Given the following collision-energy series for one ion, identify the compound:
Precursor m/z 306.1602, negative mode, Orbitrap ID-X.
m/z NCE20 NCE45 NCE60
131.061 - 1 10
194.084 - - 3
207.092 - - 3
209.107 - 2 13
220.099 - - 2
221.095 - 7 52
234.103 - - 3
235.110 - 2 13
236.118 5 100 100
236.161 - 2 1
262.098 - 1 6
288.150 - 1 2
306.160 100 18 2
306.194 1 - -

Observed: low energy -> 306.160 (C19H20N3O-) base peak; high energy -> 236.118 (C15H14N3-) base peak.
adduct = [M-H]-
fragments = 236.118 C15H14N3-; 221.095 C14H11N3-; 209.107 C14H13N2-; 131.061 C8H7N2-
formula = C19H21N3O
name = N-[2-METHYL-5-(6-METHYL-1H-1,3-BENZODIAZOL-2-YL)PHENYL]BUTANAMIDE
smiles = CCCC(=O)Nc1cc(-c2nc3ccc(C)cc3[nH]2)ccc1C
